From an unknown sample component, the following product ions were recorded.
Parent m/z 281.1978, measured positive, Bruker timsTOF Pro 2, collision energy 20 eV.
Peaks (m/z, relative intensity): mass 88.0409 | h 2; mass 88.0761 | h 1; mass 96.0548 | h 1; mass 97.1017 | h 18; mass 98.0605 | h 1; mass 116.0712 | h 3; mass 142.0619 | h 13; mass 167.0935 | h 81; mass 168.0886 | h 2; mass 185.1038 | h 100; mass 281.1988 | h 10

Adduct [M+H]+ -> M = 281.1978 - 1.0073 = 280.1905 Da
10 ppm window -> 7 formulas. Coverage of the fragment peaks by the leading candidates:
C14H24N4O2 +2.1 ppm, 100%
C12H29N2O3P -3.8 ppm, 98%
C9H25ClN8 +5.2 ppm, 97%
C13H28O6 +6.9 ppm, 36%
Coverage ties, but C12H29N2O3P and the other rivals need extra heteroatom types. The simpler C14H24N4O2 is right (+2.1 ppm; RDBE 5).
Explained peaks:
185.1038 C7H13N4O2+, loss of C7H12
167.0935 C7H11N4O+, loss of C7H14O
97.1017 C7H13+, loss of C7H12N4O2
Result: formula C14H24N4O2, SMILES CC1CCCCC1OCCNC(=O)C(C)n1cncn1
